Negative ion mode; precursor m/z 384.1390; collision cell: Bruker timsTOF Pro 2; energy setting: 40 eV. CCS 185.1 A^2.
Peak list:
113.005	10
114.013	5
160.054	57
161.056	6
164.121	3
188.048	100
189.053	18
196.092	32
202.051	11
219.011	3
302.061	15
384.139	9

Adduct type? [M-H]-. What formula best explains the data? C20H23N3O3S. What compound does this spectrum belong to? 4-{[(4-cyclohexyl-5-methyl-4H-1,2,4-triazol-3-yl)sulfanyl]methyl}-7-hydroxy-8-methyl-2H-chromen-2-one. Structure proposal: Cc1c(O)ccc2c(CSc3nnc(C)n3C3CCCCC3)cc(=O)oc12.
